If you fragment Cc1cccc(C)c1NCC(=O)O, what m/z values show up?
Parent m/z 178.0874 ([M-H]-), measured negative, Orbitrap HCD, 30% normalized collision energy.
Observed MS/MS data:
106.066: 42 <C7H8N->; 116.050: 65 <C8H6N->; 130.066: 321 <C9H8N->; 132.081: 335 <C9H10N->; 134.097: 1000 <C9H12N->; 178.087: 994 <C10H12NO2->
